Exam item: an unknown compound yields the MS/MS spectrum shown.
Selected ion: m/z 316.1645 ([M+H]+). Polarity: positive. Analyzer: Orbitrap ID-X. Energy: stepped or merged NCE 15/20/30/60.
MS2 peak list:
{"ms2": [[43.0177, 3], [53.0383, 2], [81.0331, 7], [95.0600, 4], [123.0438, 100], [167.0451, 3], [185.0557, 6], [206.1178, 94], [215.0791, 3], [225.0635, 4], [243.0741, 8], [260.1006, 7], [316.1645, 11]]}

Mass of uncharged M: 315.1583
Formula, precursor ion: C17H22N3O3+
Assign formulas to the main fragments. 206.1178 C12H16NO2+, 123.0438 C7H7O2+, 95.0600 C5H7N2+, 81.0331 C5H5O+, 43.0177 C2H3O+
Suggest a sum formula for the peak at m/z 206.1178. C12H16NO2+
Precursor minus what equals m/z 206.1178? C5H6N2O
Which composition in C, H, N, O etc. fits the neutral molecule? C17H21N3O3
Double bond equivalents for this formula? 9
Identify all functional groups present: amide, piperidine, furan
Please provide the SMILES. Cc1ccc(OC2CCCN(C(=O)c3cc(C)oc3C)C2)nn1
